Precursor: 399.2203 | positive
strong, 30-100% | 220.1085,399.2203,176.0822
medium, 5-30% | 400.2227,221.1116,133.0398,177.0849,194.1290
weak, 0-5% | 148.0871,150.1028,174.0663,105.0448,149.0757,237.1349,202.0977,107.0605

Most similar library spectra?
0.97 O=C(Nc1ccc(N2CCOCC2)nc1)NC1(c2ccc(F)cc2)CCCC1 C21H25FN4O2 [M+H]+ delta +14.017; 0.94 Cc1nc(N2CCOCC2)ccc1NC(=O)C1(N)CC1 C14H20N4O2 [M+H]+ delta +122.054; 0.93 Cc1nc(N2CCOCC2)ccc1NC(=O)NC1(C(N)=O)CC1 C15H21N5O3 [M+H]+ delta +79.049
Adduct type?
[M+H]+
Give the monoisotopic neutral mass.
398.2118
Give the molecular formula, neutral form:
C22H27FN4O2
What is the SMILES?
Cc1nc(N2CCOCC2)ccc1NC(=O)NC1(c2ccc(F)cc2)CCCC1
MS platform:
Bruker timsTOF Pro 2
CE:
20/40/60 eV combined
Collision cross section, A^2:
202.5
